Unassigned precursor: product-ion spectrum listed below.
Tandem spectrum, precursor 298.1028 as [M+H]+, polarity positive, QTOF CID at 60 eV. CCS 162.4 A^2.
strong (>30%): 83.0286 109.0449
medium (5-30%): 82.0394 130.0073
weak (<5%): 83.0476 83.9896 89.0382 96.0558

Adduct [M+H]+ -> M = 298.1028 - 1.0073 = 297.0955 Da
34 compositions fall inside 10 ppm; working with C13H16FN3O2S (+2.7 ppm; RDBE 7).
Main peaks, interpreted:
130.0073 C3H4N3OS+, loss of C10H13FO
109.0449 C7H6F+, loss of C6H11N3O2S; fluorobenzyl
82.0394 C3H4N3+, loss of C10H13FO2S
With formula C13H16FN3O2S, the structure that explains the spectrum is CC(C)n1nccc1NS(=O)(=O)Cc1cccc(F)c1.
